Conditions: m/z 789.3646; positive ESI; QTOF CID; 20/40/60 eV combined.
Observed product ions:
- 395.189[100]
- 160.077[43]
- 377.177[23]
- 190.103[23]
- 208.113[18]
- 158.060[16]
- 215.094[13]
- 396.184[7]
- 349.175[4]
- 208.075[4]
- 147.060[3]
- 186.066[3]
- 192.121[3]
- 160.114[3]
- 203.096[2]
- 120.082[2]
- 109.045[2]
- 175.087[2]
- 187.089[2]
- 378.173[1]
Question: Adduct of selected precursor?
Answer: [2M+H]+
Question: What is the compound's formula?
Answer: C22H23FN4O2
Question: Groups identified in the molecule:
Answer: amide, alcohol, benzene ring, piperidine, aryl fluoride
Question: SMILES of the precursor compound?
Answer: C(c1ccc(F)cc1)C1(O)CCN(C(=O)c2cn(-c3ccc(C)cc3)nn2)CC1
